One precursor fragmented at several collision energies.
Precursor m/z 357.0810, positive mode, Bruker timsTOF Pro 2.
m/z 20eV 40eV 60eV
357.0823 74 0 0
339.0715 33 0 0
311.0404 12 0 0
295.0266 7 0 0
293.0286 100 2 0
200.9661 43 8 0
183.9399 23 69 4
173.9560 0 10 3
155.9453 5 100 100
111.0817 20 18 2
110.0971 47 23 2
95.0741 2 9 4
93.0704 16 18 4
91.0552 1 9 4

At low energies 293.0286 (C13H14BrN2O+) dominates the spectrum; 155.9453 (C5H3BrN+) does so at high energies.
In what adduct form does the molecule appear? [M+H]+
Formula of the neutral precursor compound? C15H21BrN2O3
Common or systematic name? 5-bromo-N-[3-ethoxy-1-(hydroxymethyl)-2,2-dimethylcyclobutyl]pyridine-2-carboxamide
Structure, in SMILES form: O(CC)C1CC(CO)(NC(=O)c2ccc(Br)cn2)C1(C)C
